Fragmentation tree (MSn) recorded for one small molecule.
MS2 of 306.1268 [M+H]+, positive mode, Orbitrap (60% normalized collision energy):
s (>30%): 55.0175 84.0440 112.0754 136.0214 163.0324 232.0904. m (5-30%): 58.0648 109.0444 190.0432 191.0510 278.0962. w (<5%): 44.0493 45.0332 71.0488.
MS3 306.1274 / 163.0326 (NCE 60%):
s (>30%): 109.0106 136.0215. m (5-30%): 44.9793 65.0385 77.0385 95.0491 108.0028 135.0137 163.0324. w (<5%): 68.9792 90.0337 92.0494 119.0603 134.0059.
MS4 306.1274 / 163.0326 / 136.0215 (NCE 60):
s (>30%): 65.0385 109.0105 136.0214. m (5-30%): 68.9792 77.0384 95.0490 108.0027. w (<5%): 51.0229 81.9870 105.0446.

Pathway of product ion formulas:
C15H20N3O2S+, minus C7H13NO2 gives C8H7N2S+, minus CHN gives C7H6NS+
{"formula": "C15H19N3O2S", "smiles": "c1(N2CC(C(=O)NCCCOC)C2)nc2ccccc2s1"}
